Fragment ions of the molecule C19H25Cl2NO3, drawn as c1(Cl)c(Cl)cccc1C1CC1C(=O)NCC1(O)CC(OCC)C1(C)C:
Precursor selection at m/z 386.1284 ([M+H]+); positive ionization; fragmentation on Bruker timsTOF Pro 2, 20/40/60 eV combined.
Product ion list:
<peaks>
(93.070,12) [C7H9+]
(110.097,60) [C7H12N+]
(111.081,13) [C7H11O+]
(115.055,16) [C9H7+]
(139.112,8) [C9H15O+]
(149.015,6) [C9H6Cl+]
(150.023,6) [C9H7Cl+]
(178.018,100)
(212.987,22) [C10H7Cl2O+]
(230.014,11) [C10H10Cl2NO+]
(268.029,7) [C13H12Cl2NO+]
(322.076,16) [C17H18Cl2NO+]
</peaks>
Ion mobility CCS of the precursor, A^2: 191.0
